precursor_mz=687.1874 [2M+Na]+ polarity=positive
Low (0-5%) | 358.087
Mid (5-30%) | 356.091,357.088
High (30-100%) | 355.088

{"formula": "C20H16N2OS", "fragments": "355.088 C20H16N2NaOS+", "instrument": "Bruker timsTOF Pro 2", "collision_energy": "20 eV", "ccs": "242.2"}
